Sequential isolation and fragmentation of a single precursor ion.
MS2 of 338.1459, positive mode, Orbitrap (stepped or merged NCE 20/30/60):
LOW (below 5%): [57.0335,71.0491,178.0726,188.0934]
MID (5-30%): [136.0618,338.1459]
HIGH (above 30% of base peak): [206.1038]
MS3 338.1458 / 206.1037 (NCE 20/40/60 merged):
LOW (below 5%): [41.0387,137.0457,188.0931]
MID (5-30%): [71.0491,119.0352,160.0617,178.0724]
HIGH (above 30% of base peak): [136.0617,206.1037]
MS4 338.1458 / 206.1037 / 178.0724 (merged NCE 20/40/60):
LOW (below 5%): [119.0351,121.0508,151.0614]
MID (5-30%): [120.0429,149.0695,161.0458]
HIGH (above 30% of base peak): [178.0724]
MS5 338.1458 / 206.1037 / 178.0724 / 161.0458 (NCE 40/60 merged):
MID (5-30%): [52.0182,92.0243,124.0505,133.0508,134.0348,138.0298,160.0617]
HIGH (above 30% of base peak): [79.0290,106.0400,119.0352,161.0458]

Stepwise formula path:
C14H20N5O5+, minus C5H8O4 gives C9H12N5O+, minus C2H4 gives C7H8N5O+, minus H3N gives C7H5N4O+
Adduct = [M+H]+
Formula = C14H19N5O5
Smiles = OCC1OC(n2cnc3c(NC4CCOC4)ncnc32)C(O)C1O
Name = Tecadenoson
